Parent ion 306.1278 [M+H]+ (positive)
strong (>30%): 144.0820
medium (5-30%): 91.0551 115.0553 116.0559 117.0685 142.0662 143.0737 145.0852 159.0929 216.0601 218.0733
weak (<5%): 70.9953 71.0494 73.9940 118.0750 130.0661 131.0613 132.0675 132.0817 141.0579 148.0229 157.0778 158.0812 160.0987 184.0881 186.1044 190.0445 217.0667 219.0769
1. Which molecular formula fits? C15H19N3O2S
2. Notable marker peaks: 91.0551 = benzyl/tropylium
3. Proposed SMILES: COCC(O)CSc1n[nH]c(-c2ccc3c(c2)CCC3)n1
4. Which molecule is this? (2S)-1-{[5-(2,3-dihydro-1H-inden-5-yl)-1H-1,2,4-triazol-3-yl]sulfanyl}-3-methoxypropan-2-ol
5. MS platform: Bruker timsTOF Pro 2
6. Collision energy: 60 eV
7. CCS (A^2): 174.6
